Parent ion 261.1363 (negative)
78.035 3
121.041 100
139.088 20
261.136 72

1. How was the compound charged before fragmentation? [M-H]-
2. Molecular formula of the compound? C13H18N4O2
3. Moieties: amide; primary amine; pyridine; piperidine
4. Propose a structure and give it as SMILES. NCC1CCCCN1C(=O)c1ccc(C(N)=O)nc1
5. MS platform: Bruker timsTOF Pro 2
6. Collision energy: stepped 20/40/60 eV
7. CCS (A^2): 167.4
